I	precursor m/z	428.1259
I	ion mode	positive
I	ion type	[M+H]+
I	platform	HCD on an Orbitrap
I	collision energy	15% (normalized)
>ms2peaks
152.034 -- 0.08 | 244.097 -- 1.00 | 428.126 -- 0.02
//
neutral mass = 427.1187
candidate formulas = C23H22ClNO5 (-0.1 ppm), C16H19ClF5N5O (-2.8 ppm), C15H20F3N3O8 (-3.8 ppm); 112 CHNOPSFCl formulas within 5 ppm
formula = C23H22ClNO5
fragments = 244.097 C14H14NO3+, 152.034 C7H6NO3+
groups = ester, imide, ketone, benzene ring, aryl chloride
smiles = CC(OC(=O)CCN1C(=O)C2C3C=CC(C4CC34)C2C1=O)C(=O)c1cccc(Cl)c1
